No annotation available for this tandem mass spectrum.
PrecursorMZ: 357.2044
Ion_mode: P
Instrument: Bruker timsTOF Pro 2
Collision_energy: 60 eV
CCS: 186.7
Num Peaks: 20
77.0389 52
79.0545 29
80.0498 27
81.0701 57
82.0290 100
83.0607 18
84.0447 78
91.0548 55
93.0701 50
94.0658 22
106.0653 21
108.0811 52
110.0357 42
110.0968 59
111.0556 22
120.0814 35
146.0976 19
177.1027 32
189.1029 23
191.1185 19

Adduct [M+H]+ -> M = 357.2044 - 1.0073 = 356.1971 Da
48 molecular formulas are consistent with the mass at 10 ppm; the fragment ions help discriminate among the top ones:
C15H25FN6O3 -0.3 ppm, 100%
C16H29N4O3P -1.7 ppm, 100%
C18H24N6O2 +2.9 ppm, 100%
C13H25ClN10 +5.3 ppm, 100%
Tie-break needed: C18H24N6O2 = C13H25ClN10 on fragment coverage. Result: C18H24N6O2 (+2.9 ppm, RDBE 10).
So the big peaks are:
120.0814 C8H10N+, loss of C10H15N5O2
110.0968 C7H12N+, loss of C11H13N5O2
110.0357 C4H4N3O+, loss of C14H21N3O
108.0811 C7H10N+, loss of C11H15N5O2
93.0701 C7H9+, loss of C11H16N6O2
91.0548 C7H7+, loss of C11H18N6O2
81.0701 C6H9+, loss of C12H16N6O2
Putative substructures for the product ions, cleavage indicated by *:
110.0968 *N1CC2CCCC2(*)C1
110.0357 *C(=O)c1c(C)nnn1*
108.0811 *N1CC2CCCC2(*)C1
The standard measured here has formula C18H24N6O2 and structure CCn1nnc(C)c1C(=O)N1CC2CCCC2(c2nnc(C3CC3)o2)C1.
